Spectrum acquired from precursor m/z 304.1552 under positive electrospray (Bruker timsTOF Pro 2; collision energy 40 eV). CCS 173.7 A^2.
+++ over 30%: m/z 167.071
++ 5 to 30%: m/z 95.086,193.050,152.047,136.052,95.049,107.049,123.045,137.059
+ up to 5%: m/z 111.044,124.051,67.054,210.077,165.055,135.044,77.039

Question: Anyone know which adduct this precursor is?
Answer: [M+H]+
Question: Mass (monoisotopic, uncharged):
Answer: 303.1471
Question: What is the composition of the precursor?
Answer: C17H22NO4+
Question: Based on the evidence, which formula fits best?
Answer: C17H21NO4
Question: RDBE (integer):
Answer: 8
Question: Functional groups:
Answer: amide, methoxy, benzene ring
Question: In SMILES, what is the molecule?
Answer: COc1cc(C(=O)NC2(C)CC=CCC2)cc2c1OCCO2
